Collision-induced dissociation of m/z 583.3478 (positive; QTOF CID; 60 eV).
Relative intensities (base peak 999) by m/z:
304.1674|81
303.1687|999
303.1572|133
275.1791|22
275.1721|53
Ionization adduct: [2M+Na]+. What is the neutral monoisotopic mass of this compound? 280.1787. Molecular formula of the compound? C15H24N2O3. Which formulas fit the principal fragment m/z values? 303.1687 C15H24N2NaO3+. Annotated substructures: amide; lactam; alcohol. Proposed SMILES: O=C(CN1CCCCC(O)C1=O)NCC1=CCCCC1.
